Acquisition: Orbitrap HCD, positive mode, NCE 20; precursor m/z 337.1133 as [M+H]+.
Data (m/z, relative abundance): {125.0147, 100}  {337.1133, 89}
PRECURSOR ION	C17H22ClN2OS+
FRAGMENTS	125.0147 C7H6Cl+
FORMULA	C17H21ClN2OS
GROUPS	thioether, benzene ring, pyrimidine, aryl chloride
SMILES	CCCCCc1c(C)[nH]c(SCc2ccccc2Cl)nc1=O
